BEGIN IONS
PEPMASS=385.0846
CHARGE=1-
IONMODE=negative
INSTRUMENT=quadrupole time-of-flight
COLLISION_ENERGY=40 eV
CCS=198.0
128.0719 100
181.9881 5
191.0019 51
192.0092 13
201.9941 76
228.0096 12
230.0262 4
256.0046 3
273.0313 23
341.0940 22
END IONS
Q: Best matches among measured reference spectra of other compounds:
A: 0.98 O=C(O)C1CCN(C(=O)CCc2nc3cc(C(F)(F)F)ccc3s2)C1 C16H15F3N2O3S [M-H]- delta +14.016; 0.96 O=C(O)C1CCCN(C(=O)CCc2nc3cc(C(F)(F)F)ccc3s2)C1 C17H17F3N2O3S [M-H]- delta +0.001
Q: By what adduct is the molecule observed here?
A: [M-H]-
Q: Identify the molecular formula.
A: C17H17F3N2O3S
Q: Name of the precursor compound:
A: 3-methyl-1-{3-[5-(trifluoromethyl)-1,3-benzothiazol-2-yl]propanoyl}pyrrolidine-3-carboxylic acid
Q: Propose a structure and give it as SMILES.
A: CC1(C(=O)O)CCN(C(=O)CCc2nc3cc(C(F)(F)F)ccc3s2)C1
